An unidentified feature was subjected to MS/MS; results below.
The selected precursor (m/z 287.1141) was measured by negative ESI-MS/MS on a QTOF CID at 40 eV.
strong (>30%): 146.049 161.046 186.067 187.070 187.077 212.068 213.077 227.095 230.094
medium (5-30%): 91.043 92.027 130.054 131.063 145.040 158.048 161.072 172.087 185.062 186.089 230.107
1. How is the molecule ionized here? [M-H]-
2. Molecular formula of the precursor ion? C14H15N4O3-
3. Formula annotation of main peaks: 230.094 C12H12N3O2-; 227.095 C12H11N4O-; 213.077 C11H9N4O-
4. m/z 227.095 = C12H11N4O-
5. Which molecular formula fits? C14H16N4O3
6. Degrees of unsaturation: 9
7. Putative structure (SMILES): Cn1cc(N(C)C(=O)c2cccc(OCC(N)=O)c2)cn1
